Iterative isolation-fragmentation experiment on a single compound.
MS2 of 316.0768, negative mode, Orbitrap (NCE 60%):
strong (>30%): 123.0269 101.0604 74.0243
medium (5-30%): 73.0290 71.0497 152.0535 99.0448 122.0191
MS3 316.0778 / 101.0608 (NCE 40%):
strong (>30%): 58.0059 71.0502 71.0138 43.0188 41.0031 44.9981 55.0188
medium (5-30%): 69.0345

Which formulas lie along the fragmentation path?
C14H19ClNO3S-, minus C9H10ClNOS gives C5H9O2-
1. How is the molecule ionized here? [M-H]-
2. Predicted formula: C14H20ClNO3S
3. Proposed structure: O=C(NCCCCc1ccc(Cl)s1)C(O)C1(O)CCC1
